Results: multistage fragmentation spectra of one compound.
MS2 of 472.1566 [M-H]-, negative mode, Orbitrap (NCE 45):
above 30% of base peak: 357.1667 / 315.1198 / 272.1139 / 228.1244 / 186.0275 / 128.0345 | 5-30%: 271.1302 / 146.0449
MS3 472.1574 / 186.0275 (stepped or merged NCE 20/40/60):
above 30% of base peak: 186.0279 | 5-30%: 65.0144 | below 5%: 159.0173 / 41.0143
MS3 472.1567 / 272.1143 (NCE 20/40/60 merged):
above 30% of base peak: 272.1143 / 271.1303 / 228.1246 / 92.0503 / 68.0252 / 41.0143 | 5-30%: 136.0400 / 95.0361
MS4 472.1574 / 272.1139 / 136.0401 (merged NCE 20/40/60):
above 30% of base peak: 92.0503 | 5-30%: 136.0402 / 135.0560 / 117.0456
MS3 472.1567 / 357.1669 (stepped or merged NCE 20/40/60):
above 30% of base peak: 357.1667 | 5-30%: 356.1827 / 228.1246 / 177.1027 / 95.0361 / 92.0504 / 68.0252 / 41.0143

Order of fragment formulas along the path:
C20H22N7O7-, minus C3HNO4 gives C17H21N6O3-
1. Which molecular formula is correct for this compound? C20H23N7O7
2. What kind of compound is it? Organoheterocyclic compounds > Pteridines and derivatives > Pterins and derivatives
3. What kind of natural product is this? Alkaloids > Pseudoalkaloids > pteridine alkaloids
4. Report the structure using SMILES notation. Nc1nc(=O)c2c([nH]1)NCC(CNc1ccc(C(=O)NC(CCC(=O)O)C(=O)O)cc1)N2C=O
5. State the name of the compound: Calcium levofolinate
